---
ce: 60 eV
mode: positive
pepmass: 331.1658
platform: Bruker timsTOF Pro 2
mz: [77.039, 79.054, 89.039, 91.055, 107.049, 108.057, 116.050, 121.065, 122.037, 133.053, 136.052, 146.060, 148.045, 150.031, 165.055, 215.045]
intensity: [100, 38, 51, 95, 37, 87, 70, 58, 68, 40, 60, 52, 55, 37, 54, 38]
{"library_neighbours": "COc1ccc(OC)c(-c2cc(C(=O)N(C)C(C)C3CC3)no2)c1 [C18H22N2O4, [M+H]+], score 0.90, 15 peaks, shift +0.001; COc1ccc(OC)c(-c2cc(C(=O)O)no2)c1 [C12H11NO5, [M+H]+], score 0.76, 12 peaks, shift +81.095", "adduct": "[M+H]+", "neutral_mass": "330.1580", "formula": "C18H22N2O4", "groups": "amide, methoxy, benzene ring", "smiles": "COc1ccc(OC)c(-c2cc(C(=O)N(C)C3CCCC3)no2)c1"}
